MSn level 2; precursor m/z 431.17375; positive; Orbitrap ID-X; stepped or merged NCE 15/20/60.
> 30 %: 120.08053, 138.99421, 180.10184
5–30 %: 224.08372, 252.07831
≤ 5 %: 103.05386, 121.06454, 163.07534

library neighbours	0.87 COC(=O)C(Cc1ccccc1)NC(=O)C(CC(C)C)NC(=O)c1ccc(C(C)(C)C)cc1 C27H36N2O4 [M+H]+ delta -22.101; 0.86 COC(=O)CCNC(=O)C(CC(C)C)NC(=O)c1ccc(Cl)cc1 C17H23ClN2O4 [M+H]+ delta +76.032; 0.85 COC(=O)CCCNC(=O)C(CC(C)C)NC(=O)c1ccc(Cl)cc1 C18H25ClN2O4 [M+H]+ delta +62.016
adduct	[M+H]+
neutral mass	430.1659
formula	C23H27ClN2O4
fragments	180.10184 C10H14NO2+; 138.99421 C7H4ClO+; 120.08053 C8H10N+
smiles	COC(=O)C(Cc1ccccc1)NC(=O)C(CC(C)C)NC(=O)c1ccc(Cl)cc1
